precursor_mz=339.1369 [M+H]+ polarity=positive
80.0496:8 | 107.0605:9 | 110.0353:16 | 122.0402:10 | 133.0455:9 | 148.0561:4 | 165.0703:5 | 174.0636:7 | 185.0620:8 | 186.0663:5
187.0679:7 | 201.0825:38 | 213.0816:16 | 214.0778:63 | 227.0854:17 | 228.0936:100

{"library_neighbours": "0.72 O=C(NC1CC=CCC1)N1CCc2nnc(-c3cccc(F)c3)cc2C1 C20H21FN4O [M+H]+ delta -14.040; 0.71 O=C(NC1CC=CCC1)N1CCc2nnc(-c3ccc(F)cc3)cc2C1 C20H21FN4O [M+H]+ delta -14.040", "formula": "C17H15FN6O", "precursor_ion": "C17H16FN6O+", "fragments": "228.0936 C13H11FN3+; 214.0778 C12H9FN3+; 201.0825 C12H10FN2+", "groups": "amide, benzene ring, aryl fluoride", "smiles": "C(=O)(c1ncn(C)n1)N1CCc2nnc(-c3ccc(F)cc3)cc2C1", "instrument": "Bruker timsTOF Pro 2", "collision_energy": "60 eV", "ccs": "183.7"}
